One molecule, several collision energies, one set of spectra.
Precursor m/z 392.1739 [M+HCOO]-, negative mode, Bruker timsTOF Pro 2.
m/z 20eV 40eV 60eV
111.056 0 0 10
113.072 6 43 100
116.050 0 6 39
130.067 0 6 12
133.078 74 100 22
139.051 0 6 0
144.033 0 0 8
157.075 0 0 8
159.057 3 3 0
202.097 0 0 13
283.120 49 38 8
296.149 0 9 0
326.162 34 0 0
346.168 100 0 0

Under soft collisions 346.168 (C17H21FN5O2-) leads; under hard collisions 113.072 (C5H9N2O-) leads.
1. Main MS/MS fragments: 346.168 C17H21FN5O2-; 326.162 C17H20N5O2-; 283.120 C15H15N4O2-; 202.097 C11H12N3O-; 133.078 C5H10FN2O-; 116.050 C8H6N-; 113.072 C5H9N2O-; 111.056 C5H7N2O-
2. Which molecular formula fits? C17H22FN5O2
3. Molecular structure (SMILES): Cc1ccn(-c2ccccc2CNC(=O)NC(C)C(=O)NCCF)n1
